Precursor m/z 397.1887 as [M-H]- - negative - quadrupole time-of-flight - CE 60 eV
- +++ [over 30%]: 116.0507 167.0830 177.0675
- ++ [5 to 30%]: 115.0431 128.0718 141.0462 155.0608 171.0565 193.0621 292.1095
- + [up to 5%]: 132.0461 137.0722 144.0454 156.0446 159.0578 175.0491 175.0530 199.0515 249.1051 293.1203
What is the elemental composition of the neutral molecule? C21H26N4O4
Which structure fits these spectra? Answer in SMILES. O=C(NCC(=O)N1CCCCC1C(=O)N1CCOCC1)c1cc2ccccc2[nH]1
